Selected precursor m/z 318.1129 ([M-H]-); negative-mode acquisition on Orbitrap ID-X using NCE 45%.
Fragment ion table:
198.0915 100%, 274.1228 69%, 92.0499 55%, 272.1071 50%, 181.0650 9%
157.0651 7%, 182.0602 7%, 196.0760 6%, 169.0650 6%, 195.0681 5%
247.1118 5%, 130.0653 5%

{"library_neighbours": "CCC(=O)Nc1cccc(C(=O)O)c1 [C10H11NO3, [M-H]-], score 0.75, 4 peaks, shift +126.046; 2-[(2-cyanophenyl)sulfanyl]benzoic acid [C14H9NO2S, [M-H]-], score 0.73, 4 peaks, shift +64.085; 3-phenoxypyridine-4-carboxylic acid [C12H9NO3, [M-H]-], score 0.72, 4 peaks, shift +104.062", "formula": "C20H17NO3", "fragments": "274.1228 C19H16NO-; 272.1071 C19H14NO-; 198.0915 C13H12NO-; 196.0760 C13H10NO-; 195.0681 C13H9NO-; 182.0602 C12H8NO-", "smiles": "CC(=O)c1c(O)cc(=O)n(-c2ccccc2)c1-c1ccc(C)cc1"}
